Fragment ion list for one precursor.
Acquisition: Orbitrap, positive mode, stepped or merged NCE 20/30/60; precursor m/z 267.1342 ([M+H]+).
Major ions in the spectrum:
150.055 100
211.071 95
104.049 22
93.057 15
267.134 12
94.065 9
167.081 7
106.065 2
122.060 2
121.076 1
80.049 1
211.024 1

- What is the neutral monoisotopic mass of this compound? 266.1267
- Formula, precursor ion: C13H19N2O4+
- Can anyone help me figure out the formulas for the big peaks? 211.071 C9H11N2O4+; 150.055 C8H8NO2+; 104.049 C7H6N+; 94.065 C6H8N+; 93.057 C6H7N+
- What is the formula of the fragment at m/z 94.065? C6H8N+
- What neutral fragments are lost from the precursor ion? C4H8 (butene) to 211.071
- Determine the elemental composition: C13H18N2O4
- Calculate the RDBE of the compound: 6
- Propose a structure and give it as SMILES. CC(C)(C)OC(=O)NC(Cc1ccncc1)C(=O)O
